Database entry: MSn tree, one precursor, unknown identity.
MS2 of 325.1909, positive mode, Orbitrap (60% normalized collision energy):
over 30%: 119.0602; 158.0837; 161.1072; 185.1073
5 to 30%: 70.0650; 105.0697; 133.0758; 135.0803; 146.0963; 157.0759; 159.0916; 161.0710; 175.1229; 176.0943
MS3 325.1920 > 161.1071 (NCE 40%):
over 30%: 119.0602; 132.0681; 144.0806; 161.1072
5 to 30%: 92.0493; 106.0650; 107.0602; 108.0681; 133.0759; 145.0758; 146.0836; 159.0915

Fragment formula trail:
C20H25N2O2+ -(C10H12O2)-> C10H13N2+
Adduct	[M+H]+
Formula	C20H24N2O2
Smiles	Cc1cccc(OCC(=O)Nc2ccccc2N2CCCC2)c1C
